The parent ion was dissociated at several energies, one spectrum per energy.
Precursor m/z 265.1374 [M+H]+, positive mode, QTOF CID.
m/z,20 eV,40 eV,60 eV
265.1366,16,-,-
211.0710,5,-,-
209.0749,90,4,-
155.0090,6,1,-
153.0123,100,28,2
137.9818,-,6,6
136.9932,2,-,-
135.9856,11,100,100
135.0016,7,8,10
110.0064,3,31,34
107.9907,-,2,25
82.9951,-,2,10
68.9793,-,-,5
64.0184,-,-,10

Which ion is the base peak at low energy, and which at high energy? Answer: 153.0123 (C6H5N2OS+) and 135.9856 (C6H2NOS+), respectively.
{"fragments": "209.0749 C10H13N2OS+; 153.0123 C6H5N2OS+; 135.9856 C6H2NOS+; 135.0016 C6H3N2S+; 110.0064 C5H4NS+; 107.9907 C5H2NS+; 82.9951 C4H3S+", "formula": "C14H20N2OS", "smiles": "C(C)C(C)N(CCCC)C(=O)c1cc(C#N)cs1"}
